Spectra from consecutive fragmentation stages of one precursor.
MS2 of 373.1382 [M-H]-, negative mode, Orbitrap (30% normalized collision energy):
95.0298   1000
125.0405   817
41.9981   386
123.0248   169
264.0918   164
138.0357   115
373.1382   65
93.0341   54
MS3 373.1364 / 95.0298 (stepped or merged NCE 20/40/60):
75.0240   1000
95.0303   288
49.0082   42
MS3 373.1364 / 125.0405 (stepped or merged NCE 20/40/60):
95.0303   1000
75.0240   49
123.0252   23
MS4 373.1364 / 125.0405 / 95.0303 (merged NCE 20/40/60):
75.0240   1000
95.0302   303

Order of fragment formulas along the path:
C20H19F2N2O3-, minus C14H15FN2O3 gives C6H4F-
C20H19F2N2O3-, minus C13H13FN2O2 gives C7H6FO-, minus CH2O gives C6H4F-
Formula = C20H20F2N2O3
Smiles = O=C(NOCc1ccc(F)cc1)C1CCCN(C(=O)c2ccc(F)cc2)C1
